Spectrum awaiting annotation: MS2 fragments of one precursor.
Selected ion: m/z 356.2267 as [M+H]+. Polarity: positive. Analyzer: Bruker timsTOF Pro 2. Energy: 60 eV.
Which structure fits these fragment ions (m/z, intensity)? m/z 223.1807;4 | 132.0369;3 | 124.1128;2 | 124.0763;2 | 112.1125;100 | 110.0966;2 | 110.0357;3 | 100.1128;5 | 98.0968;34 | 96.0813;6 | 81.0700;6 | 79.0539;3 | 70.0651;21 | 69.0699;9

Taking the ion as [M+H]+, the neutral mass is 356.2267 - 1.0073 = 355.2194 Da.
formula_candidates=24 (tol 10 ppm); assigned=C17H27F2N5O; error=+3.0 ppm; rdbe=6
The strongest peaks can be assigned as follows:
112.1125 C7H14N+, loss of C10H14F2N4O
100.1128 C6H14N+, loss of C11H14F2N4O
98.0968 C6H12N+, loss of C11H16F2N4O
96.0813 C6H10N+, loss of C11H18F2N4O
81.0700 C6H9+, loss of C11H19F2N5O
70.0651 C4H8N+, loss of C13H20F2N4O
69.0699 C5H9+, loss of C12H19F2N5O
Substructure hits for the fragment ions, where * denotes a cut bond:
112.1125 *CN1CCC(C)CC1
100.1128 *N1CCC(C)CC1
98.0968 *N1CCC(C)CC1
96.0813 *N1CCC(C)CC1
Structure: CC1CCN(CC2CCCN(C(=O)Nc3cnn(C(F)F)c3)C2)CC1 (C17H27F2N5O).
